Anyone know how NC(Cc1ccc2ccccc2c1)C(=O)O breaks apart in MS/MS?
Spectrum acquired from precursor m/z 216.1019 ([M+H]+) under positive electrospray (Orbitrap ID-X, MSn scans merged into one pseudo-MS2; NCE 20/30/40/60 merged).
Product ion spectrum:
Large:
152.062 [C12H8+] 153.070 [C12H9+] 170.096 [C12H12N+]
Medium:
102.046 126.046 [C10H6+] 128.062 [C10H8+] 129.070 [C10H9+] 141.070 [C11H9+] 143.085 [C11H11+] 157.065 181.065 [C13H9O+] 199.075 [C13H11O2+]
Small:
77.038 [C6H5+] 78.046 95.049 98.015 115.054 127.054 [C10H7+] 145.065 151.054 [C12H7+]
